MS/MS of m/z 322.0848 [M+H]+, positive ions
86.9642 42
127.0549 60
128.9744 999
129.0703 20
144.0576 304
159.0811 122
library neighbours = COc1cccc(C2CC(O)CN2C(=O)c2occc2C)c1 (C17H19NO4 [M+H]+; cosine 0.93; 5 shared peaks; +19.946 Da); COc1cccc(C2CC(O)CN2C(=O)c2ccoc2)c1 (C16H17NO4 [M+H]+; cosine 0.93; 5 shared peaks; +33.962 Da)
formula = C16H16ClNO4
fragments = 159.0811 C11H11O+; 128.9744 C5H2ClO2+; 127.0549 C10H7+
smiles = C1(O)CC(c2cccc(OC)c2)N(C(=O)c2ccoc2Cl)C1
name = 1-(2-chlorofuran-3-carbonyl)-5-(3-methoxyphenyl)pyrrolidin-3-ol
instrument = Bruker timsTOF Pro 2
collision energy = 40 eV
ccs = 168.3
